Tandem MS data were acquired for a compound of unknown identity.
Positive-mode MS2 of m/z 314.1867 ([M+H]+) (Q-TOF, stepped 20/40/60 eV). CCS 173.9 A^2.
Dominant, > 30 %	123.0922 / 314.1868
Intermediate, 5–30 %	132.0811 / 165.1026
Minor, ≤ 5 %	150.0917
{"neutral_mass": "313.1790", "precursor_ion": "C18H24N3O2+", "fragments": "165.1026 C9H13N2O+, 150.0917 C9H12NO+, 132.0811 C9H10N+, 123.0922 C7H11N2+", "formula": "C18H23N3O2", "rdbe": "9", "groups": "amide, alcohol, benzene ring, pyrazole", "smiles": "Cc1nn(C)c(C)c1CCC(=O)N1CC(CO)c2ccccc21", "name": "1-[3-(hydroxymethyl)-2,3-dihydro-1H-indol-1-yl]-3-(1,3,5-trimethyl-1H-pyrazol-4-yl)propan-1-one"}
